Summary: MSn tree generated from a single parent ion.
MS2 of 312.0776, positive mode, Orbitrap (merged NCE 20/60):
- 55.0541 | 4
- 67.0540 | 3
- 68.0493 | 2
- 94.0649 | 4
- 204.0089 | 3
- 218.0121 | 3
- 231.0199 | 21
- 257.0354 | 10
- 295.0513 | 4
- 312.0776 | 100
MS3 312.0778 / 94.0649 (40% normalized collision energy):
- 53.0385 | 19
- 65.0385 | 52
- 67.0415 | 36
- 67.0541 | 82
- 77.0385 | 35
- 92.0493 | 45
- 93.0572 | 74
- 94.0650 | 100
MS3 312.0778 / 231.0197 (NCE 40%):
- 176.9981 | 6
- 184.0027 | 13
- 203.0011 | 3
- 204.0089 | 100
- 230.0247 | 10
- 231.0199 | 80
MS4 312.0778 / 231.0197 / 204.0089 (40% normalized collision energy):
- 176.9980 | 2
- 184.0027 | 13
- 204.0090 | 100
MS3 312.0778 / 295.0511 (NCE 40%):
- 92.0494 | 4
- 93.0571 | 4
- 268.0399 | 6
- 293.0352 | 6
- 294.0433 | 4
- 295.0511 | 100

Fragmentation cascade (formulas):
C14H13F3N3S+, minus C8H5F3N2S gives C6H8N+
C14H13F3N3S+, minus C5H7N gives C9H6F3N2S+, minus CHN gives C8H5F3NS+
C14H13F3N3S+, minus H3N gives C14H10F3N2S+
1. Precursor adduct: [M+H]+
2. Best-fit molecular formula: C14H12F3N3S
3. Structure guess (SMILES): N#CC1CCN(c2nc3ccc(C(F)(F)F)cc3s2)CC1
